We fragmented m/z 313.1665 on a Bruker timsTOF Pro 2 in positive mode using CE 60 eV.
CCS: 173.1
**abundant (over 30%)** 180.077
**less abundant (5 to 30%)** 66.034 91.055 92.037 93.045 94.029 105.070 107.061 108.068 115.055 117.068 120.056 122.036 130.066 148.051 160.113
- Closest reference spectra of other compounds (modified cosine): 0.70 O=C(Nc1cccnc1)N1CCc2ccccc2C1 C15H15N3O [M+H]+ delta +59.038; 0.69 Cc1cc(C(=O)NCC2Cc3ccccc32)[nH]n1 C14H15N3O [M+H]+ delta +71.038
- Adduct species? [M+H]+
- Formula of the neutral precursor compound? C17H20N4O2
- Structurally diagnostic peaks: 91.055 = benzyl/tropylium
- Deduced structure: COC(=O)c1ccc(NCCN2CCc3ccccc3C2)nn1
